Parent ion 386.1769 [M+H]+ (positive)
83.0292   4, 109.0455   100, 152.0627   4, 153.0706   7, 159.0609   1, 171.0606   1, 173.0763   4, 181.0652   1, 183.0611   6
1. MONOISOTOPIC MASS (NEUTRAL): 385.1689
2. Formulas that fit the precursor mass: C22H24FNO4 (+1.8 ppm), C20H24ClN5O (+7.0 ppm), C20H23F4NO2 (+8.1 ppm); 78 CHNOPSFCl formulas within 10 ppm
3. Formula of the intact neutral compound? C22H24FNO4
4. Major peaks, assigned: 183.0611 C13H8F+, 173.0763 C12H10F+, 109.0455 C7H6F+
5. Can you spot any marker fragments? 109.0455 = fluorobenzyl
6. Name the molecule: ethyl 1-{3-[(4-fluorophenyl)methoxy]benzoyl}piperidine-4-carboxylate
7. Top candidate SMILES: CCOC(=O)C1CCN(C(=O)c2cccc(OCc3ccc(F)cc3)c2)CC1
8. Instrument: Bruker timsTOF Pro 2
9. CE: 60 eV
10. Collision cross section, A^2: 193.6
